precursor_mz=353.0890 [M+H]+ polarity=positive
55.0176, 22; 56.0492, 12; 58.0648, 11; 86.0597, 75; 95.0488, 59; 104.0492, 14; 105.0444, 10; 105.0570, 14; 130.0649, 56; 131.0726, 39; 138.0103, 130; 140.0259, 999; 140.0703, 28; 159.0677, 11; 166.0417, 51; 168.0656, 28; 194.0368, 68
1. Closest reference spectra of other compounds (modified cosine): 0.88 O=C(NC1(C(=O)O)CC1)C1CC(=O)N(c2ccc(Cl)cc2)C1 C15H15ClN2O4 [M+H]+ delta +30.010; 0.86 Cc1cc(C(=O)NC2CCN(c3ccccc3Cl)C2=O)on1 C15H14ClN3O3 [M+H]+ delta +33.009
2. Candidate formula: C16H17ClN2O5
3. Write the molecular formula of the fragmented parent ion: C16H18ClN2O5+
4. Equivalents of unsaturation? 9
5. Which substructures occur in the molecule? carboxylic acid; amide; lactam; benzene ring; aryl chloride
6. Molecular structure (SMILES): O=C(NC1(C(=O)O)CCOC1)C1CC(=O)N(c2ccccc2Cl)C1
7. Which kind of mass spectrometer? Orbitrap ID-X
8. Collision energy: NCE 60
